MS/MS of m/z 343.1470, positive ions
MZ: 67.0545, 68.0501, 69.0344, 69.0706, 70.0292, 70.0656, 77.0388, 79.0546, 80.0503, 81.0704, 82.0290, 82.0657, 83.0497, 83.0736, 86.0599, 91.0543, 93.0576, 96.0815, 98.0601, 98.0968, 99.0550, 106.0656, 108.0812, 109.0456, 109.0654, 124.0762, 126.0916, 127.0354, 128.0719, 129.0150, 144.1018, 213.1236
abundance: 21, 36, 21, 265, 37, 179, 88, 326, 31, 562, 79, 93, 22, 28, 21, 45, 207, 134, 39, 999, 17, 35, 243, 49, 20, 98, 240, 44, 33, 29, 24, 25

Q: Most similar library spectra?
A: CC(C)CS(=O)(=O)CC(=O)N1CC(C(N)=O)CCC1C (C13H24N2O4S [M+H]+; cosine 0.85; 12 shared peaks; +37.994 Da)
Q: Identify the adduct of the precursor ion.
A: [M+H]+
Q: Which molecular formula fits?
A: C16H20F2N2O4
Q: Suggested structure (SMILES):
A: C1(C)CN(C(=O)NCCOc2ccc(F)cc2F)CCC1C(=O)O
Q: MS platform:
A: Bruker timsTOF Pro 2
Q: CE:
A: 60 eV
Q: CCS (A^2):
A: 179.1
